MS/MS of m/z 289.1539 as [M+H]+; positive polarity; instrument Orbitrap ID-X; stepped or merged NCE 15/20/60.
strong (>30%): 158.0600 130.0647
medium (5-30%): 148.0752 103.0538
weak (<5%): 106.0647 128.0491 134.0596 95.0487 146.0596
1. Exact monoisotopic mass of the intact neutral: 288.1474
2. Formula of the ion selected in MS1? C16H21N2O3+
3. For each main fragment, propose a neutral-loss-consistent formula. 158.0600 C10H8NO+, 130.0647 C9H8N+
4. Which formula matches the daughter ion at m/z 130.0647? C9H8N+
5. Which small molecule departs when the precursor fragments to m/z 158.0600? C6H13NO2
6. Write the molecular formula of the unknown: C16H20N2O3
7. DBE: 8
8. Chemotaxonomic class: Organic acids and derivatives > Carboxylic acids and derivatives
9. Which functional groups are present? carboxylic acid; amide; benzene ring; indole
10. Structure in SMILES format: CC(C)CC(NC(=O)c1ccc2ccn(C)c2c1)C(=O)O
